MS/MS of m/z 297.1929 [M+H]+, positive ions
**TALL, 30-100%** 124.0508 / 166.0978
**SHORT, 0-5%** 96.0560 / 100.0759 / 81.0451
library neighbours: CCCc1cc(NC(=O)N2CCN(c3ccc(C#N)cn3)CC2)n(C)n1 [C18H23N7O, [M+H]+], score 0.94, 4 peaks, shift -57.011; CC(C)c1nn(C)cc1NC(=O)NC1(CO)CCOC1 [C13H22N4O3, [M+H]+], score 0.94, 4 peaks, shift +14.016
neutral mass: 296.1848
candidate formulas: C14H24N4O3 (+2.6 ppm), C13H29ClN2O3 (-3.5 ppm), C8H25N8O2P (+6.1 ppm), C14H24F4N2 (-6.5 ppm), C11H28N4O3S (-8.7 ppm); 13 CHNOPSFCl formulas within 10 ppm
formula: C14H24N4O3
precursor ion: C14H25N4O3+
diagnostic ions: 100.0759 = methylene-morpholinium
rdbe: 5
smiles: COCC1COCCN1C(=O)Nc1cn(C)nc1C(C)C
instrument: Bruker timsTOF Pro 2
collision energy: 40 eV
ccs: 174.0
